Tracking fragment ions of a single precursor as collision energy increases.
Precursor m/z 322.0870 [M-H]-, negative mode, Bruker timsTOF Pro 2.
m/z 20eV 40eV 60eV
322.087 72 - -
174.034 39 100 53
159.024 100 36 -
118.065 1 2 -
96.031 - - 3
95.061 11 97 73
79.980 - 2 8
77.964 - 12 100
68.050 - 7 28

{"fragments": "174.034 C5H8N3O2S-, 95.061 C5H7N2-, 77.964 NO2S-", "formula": "C14H17N3O4S", "smiles": "Cc1cnn(C)c1S(=O)(=O)NC(Cc1ccccc1)C(=O)O"}
